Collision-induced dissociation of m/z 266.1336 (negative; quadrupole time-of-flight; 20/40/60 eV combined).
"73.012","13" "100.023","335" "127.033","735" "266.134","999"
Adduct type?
[M-H]-
Chemical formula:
C13H21N3OS
Identify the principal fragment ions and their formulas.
127.033 C5H7N2S-, 100.023 C4H6NS-
What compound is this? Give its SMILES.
Cc1nc(C)c(NC(=O)NCC2(C)CCCC2)s1
